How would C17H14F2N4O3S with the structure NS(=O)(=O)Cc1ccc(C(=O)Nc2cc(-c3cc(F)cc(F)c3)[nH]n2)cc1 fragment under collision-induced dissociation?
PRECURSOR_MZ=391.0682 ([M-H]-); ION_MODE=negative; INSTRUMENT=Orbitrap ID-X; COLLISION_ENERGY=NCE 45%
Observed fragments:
61.970[8] <NOS->, 77.965[17] <NO2S->, 78.973[5] <HNO2S->, 79.981[11] <H2NO2S->, 193.045[86], 194.053[43] <C9H6F2N3->, 220.033[100] <C10H4F2N3O->, 266.985[7], 311.087[80] <C17H11F2N3O->, 312.095[15] <C17H12F2N3O->, 327.106[21], 328.090[26]
